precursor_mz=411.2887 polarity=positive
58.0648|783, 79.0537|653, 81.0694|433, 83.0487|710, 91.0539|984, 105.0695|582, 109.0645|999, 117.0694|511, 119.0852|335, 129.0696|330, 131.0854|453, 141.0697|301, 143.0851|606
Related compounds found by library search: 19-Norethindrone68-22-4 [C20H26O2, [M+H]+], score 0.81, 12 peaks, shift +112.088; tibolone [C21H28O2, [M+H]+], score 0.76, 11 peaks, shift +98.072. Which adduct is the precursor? [M+H]+. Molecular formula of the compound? C27H38O3. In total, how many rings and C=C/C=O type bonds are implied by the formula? 9. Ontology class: Steroid esters. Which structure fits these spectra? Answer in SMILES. C#CC1(OC(=O)CCCCCC)CCC2C3CCC4=CC(=O)CCC4C3CCC21C. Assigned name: norethisteroneenanthate. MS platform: Orbitrap ID-X. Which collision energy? 60% (normalized).
